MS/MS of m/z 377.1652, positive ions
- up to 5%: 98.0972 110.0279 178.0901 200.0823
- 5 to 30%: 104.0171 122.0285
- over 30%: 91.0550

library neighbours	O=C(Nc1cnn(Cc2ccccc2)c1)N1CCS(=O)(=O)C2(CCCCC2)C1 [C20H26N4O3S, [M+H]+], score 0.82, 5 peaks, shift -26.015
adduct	[M+H]+
neutral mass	376.1569
formula	C18H24N4O3S
fragments	122.0285 C3H8NO2S+, 104.0171 C3H6NOS+, 91.0550 C7H7+
diagnostic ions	91.0550 = benzyl/tropylium
rdbe	9
smiles	c1ccc(Cn2cc(NC(=O)N3CCC(C)(C)S(=O)(=O)CC3)cn2)cc1
name	N-(1-benzyl-1H-pyrazol-4-yl)-7,7-dimethyl-1,1-dioxo-1lambda6,4-thiazepane-4-carboxamide
instrument	Bruker timsTOF Pro 2
collision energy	40 eV
ccs	195.4
